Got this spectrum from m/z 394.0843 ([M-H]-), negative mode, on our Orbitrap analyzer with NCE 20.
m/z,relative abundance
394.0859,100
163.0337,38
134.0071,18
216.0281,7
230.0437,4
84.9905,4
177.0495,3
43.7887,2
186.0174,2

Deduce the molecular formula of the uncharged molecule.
C18H16F3N3O2S
Top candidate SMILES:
FC(F)(F)Oc1ccc(CNC(=O)CN(C)c2nc3ccccc3s2)cc1
